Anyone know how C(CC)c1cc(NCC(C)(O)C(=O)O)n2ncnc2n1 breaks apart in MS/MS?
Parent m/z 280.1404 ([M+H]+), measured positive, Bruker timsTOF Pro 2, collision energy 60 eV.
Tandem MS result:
Dominant: [95.0353; 109.0511; 109.0634; 136.0747; 137.0821; 149.0696]
